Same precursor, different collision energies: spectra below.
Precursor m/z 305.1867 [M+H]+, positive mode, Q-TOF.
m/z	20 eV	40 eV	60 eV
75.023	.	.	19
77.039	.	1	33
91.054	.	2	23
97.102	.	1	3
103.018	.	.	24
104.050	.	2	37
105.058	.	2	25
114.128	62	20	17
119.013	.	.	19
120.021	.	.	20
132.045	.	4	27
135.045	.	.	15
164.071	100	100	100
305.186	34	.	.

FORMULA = C17H24N2O3
SMILES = COC(=O)c1ccc(NCC(=O)N2CC(C)CC(C)C2)cc1
